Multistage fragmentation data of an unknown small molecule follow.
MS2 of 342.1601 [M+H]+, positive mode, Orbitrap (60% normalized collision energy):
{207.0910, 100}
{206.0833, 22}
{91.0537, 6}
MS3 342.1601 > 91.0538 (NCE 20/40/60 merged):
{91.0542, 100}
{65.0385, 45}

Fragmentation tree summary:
C22H20N3O+ -(C15H13N3O)-> C7H7+
formula	C22H19N3O
smiles	O=C(Cc1ccccc1)NC(c1ccccc1)c1nc2ccccc2[nH]1
name	N-[1H-benzimidazol-2-yl(phenyl)methyl]-2-phenylacetamide
